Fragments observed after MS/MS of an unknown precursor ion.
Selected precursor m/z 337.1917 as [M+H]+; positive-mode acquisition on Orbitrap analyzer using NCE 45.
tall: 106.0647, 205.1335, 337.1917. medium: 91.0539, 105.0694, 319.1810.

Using [M+H]+, the arithmetic 337.1917 - 1.0073 gives 336.1844 Da for M.
Mass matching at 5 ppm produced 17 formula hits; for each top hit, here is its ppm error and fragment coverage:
C18H25FN2O3 -1.5 ppm, 100%
C21H24N2O2 +1.9 ppm, 100%
C11H22F2N8O2 +3.1 ppm, 100%
C11H25FN8OS -3.5 ppm, 100%
Rather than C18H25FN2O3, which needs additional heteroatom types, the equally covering C21H24N2O2 is selected (+1.9 ppm, RDBE 11).
Can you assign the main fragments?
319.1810 C21H23N2O+, loss of water (H2O)
205.1335 C12H17N2O+, loss of C9H8O
106.0647 C7H8N+, loss of C14H17NO2
105.0694 C8H9+, loss of C13H16N2O2
91.0539 C7H7+, loss of C14H18N2O2; benzyl/tropylium
Likely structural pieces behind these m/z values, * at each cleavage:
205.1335 *Nc1ccc(N2CCCCC2=O)c(C)c1
106.0647 *Nc1ccc(*)c(C)c1
105.0694 *CCc1ccccc1
91.0539 *Cc1ccccc1
Answer: C21H24N2O2, Cc1cc(NC(=O)CCc2ccccc2)ccc1N1CCCCC1=O
